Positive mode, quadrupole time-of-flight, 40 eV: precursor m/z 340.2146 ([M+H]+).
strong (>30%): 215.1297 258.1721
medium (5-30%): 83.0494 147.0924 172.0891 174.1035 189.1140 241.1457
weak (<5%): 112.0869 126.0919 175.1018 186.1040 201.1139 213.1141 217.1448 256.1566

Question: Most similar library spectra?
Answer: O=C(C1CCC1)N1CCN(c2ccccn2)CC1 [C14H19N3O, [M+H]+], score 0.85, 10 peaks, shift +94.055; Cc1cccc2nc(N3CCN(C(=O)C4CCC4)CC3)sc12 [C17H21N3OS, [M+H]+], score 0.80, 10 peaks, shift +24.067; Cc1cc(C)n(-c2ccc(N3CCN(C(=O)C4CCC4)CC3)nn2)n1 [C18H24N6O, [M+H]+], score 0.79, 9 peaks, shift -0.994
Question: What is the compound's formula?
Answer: C19H25N5O
Question: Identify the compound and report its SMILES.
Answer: Cc1cc(C)n(-c2ccc(N3CCN(C(=O)C4CC4C)CC3)nc2)n1
